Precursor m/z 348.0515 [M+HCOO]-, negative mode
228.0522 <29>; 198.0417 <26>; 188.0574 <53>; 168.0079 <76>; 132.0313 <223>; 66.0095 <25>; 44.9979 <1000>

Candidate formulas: C18H9NO4 (+0.5 ppm), C10H11ClFN5O3 (-0.5 ppm), C10H10F5NO4 (+1.0 ppm), C6H12F3N7S2 (-4.9 ppm); 29 CHNOPSFCl formulas within 5 ppm
Composition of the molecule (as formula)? C10H11ClFN5O3
Give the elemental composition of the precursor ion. C11H12ClFN5O5-
Fragment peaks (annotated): 188.0574 C8H6N5O-, 168.0079 C5H3ClN5-, 132.0313 C5H2N5-
Into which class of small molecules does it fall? Nucleosides, nucleotides, and analogues > Purine nucleosides > Purine 2-deoxyribonucleosides
Give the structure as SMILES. Nc1nc(Cl)nc2c1ncn2C1OC(CO)C(O)C1F
Identity: Clofarabine
Instrument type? Orbitrap ID-X
CE: 60% (normalized)
